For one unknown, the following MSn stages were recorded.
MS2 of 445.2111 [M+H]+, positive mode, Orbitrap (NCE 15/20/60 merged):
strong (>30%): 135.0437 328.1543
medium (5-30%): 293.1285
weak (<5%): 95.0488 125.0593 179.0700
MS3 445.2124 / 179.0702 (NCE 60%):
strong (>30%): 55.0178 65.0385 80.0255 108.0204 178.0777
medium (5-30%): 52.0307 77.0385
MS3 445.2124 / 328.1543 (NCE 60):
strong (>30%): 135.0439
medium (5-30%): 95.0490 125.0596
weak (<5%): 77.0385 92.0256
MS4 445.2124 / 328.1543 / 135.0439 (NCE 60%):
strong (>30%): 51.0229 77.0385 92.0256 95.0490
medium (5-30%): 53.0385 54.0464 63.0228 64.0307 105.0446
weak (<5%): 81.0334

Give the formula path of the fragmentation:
C27H29N2O4+, minus C8H7N gives C19H22NO4+, minus C11H15NO2 gives C8H7O2+
Composition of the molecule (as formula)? C27H28N2O4. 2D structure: CCOc1ccc(C(CNC(=O)c2ccc(OC)cc2)c2c[nH]c3ccccc23)cc1OC.
